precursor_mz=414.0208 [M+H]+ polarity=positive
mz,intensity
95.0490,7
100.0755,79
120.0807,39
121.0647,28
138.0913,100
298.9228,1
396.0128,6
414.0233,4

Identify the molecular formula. C16H17BrClN3O3
What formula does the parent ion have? C16H18BrClN3O3+
npclassifier: Alkaloids; Anthranilic acid alkaloids; Quinazoline alkaloids
Any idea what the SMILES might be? O=C(CC1NCCCC1O)Cn1cnc2cc(Br)c(Cl)cc2c1=O
Any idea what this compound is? Halofuginone
Name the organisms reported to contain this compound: Hydrangea febrifuga
Which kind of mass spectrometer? Orbitrap ID-X
Collision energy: NCE 20%
